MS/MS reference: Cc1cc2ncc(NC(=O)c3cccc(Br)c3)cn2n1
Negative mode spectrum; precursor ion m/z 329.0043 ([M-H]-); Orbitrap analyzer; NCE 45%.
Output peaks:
n	peak_mz	I
1	41.9980	0.09
2	78.9182	1.00
3	122.0353	0.03
4	145.0399	0.03
5	158.0227	0.02
6	159.0304	0.07
7	173.0460	0.36
8	301.9924	0.05
9	313.9801	0.13
10	329.0034	0.19
